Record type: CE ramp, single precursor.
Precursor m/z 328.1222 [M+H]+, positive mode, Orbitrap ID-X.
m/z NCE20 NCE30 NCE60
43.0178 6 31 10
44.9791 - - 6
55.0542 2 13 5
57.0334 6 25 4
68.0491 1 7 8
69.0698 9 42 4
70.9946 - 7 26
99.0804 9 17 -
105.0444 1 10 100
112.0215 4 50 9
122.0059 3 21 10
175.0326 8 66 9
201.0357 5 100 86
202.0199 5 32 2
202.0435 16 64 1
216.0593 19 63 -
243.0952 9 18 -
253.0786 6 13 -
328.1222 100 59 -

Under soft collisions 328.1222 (C16H18N5OS+) leads; under hard collisions 105.0444 (C6H5N2+) leads.
Label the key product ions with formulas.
216.0593 C11H10N3S+, 202.0435 C10H8N3S+, 105.0444 C6H5N2+, 99.0804 C6H11O+, 69.0698 C5H9+, 57.0334 C3H5O+, 55.0542 C4H7+, 43.0178 C2H3O+
Determine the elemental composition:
C16H17N5OS
Candidate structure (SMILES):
c1sc(-c2ccccn2)nc1-c1cn(CC2(CC)COC2)nn1
